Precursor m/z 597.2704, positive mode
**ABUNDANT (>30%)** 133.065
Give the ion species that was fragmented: [2M+H]+
neutral_monoisotopic_mass: 298.1317
Which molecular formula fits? C17H18N2O3
How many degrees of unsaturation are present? 10
Substance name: N-[(2,3-dihydro-1-benzofuran-5-yl)methyl]-1,6-dimethyl-4-oxo-1,4-dihydropyridine-3-carboxamide
Candidate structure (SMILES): C(=O)(NCc1ccc2c(c1)CCO2)c1cn(C)c(C)cc1=O
Instrument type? Bruker timsTOF Pro 2
Collision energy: 60 eV
Collision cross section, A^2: 226.4
